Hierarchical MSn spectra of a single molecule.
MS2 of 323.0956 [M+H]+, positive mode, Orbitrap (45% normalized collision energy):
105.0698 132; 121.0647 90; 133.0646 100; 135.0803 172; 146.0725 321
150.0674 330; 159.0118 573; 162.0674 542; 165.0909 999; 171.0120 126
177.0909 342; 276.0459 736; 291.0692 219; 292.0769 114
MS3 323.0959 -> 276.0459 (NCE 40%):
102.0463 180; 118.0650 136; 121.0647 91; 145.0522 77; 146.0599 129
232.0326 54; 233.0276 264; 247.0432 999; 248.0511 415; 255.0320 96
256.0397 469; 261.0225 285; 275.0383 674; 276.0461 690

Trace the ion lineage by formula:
C16H17ClFN2O2+ -(C2H7O)-> C14H10ClFN2O+
- Neutral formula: C16H16ClFN2O2
- SMILES: COc1cc2c(cc1OC)CN(c1ncc(Cl)cc1F)CC2
